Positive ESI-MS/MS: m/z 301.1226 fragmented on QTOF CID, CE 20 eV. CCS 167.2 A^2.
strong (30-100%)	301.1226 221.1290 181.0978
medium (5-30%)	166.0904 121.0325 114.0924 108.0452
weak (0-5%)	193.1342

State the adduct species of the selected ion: [M+H]+. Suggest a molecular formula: C13H20N2O4S. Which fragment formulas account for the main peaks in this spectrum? 221.1290 C12H17N2O2+, 181.0978 C9H13N2O2+, 121.0325 C4H9O2S+. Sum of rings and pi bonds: 5. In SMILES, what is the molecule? CCN(C(=O)c1cc(C2CC2)no1)C(C)CS(C)(=O)=O.
